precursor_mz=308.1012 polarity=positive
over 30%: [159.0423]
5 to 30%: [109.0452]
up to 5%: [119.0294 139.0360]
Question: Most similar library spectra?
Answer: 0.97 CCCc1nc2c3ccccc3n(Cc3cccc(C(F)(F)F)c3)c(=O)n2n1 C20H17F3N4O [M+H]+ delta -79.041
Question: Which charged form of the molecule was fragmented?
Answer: [M+H]+
Question: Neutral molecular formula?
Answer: C15H12F3N3O
Question: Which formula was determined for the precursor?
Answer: C15H13F3N3O+
Question: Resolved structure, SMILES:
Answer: Cc1nn(Cc2ccc(C(F)(F)F)cc2)c(=O)c(C#N)c1C
Question: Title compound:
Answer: 5,6-dimethyl-3-oxo-2-{[4-(trifluoromethyl)phenyl]methyl}-2,3-dihydropyridazine-4-carbonitrile
Question: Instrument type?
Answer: Bruker timsTOF Pro 2
Question: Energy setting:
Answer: 40 eV
Question: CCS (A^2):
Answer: 169.1
